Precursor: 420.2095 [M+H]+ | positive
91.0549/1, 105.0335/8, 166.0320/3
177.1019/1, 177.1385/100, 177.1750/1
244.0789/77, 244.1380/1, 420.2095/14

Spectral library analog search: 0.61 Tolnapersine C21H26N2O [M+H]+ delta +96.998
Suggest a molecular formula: C25H29N3OS
Major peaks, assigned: 244.0789 C14H14NOS+, 177.1385 C11H17N2+, 105.0335 C7H5O+
Compound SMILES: c1cccc(CN2CCN(Cc3cc(CC)sc3NC(=O)c3ccccc3)CC2)c1
MS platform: Orbitrap ID-X
Which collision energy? NCE 20
